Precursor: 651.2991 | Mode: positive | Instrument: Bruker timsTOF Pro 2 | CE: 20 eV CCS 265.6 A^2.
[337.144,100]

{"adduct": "[2M+Na]+", "neutral_mass": "314.1543", "formula": "C17H19FN4O", "rdbe": "10"}
